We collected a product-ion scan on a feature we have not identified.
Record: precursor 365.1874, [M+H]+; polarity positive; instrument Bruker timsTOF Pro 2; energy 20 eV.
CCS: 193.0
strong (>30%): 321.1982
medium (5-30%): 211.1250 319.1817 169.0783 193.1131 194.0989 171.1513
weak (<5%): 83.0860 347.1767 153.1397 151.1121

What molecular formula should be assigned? C19H25FN2O4. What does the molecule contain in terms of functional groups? carboxylic acid; amide; benzene ring; aryl fluoride. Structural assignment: CC(=O)Nc1ccc(F)c(NC(=O)C(C)(CC(=O)O)C2CCCCC2)c1.
